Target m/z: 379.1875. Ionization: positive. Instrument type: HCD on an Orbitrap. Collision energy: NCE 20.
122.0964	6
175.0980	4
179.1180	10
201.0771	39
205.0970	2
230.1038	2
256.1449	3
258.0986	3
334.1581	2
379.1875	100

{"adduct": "[M+H]+", "neutral_mass": "378.1804", "formula": "C20H22N6O2", "fragments": "258.0986 C12H12N5O2+; 201.0771 C10H9N4O+; 179.1180 C10H15N2O+; 175.0980 C9H11N4+; 122.0964 C8H12N+", "smiles": "Cc1cccc(C)c1NC(=O)CNC(=O)NCc1ccnc(-n2ccnc2)c1"}
